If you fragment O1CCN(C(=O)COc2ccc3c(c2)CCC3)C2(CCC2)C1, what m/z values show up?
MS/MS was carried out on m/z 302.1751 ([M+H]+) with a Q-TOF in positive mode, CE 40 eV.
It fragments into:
85.053 = 38, 91.054 = 16, 98.060 = 6, 99.068 = 6, 112.076 = 3, 115.055 = 10, 117.070 = 34, 119.086 = 24,
126.092 = 5, 133.065 = 5, 140.107 = 5, 144.081 = 4, 147.081 = 100, 172.113 = 7, 173.083 = 3, 218.118 = 18
